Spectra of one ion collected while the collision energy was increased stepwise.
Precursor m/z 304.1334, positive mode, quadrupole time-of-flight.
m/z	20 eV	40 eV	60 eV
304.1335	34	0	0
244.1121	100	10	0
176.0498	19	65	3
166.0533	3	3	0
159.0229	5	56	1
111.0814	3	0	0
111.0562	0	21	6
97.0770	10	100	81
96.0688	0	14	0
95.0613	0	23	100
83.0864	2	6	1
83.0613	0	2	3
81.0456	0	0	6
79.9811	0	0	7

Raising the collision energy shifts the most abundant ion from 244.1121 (C10H18N3O2S+) to 95.0613 (C5H7N2+).
In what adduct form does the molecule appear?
[M+H]+
Identify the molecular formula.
C12H21N3O4S
What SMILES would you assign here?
Cc1cnn(C)c1S(=O)(=O)NC(CC(=O)O)C(C)(C)C
